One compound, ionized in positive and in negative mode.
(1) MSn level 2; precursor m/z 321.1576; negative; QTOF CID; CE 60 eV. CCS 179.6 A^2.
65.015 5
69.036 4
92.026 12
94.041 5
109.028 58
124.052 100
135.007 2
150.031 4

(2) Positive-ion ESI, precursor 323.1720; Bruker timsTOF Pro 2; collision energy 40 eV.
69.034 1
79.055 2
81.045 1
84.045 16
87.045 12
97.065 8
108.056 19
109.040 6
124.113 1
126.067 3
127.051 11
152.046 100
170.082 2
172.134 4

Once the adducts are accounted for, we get 322.1649 from 321.1576 as [M-H]-; 322.1647 from 323.1720 as [M+H]+.
Provide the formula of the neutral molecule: C15H22N4O4
Major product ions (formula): from the [M-H]- precursor, 124.052 C5H6N3O-; 109.028 C6H5O2-; 94.041 C4H4N3-; 92.026 C4H2N3-; 65.015 C3HN2-
Output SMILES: COc1nccc(NC(=O)N2CC(C)OC3(CCOCC3)C2)n1
Compound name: N-(2-methoxypyrimidin-4-yl)-2-methyl-1,9-dioxa-4-azaspiro[5.5]undecane-4-carboxamide
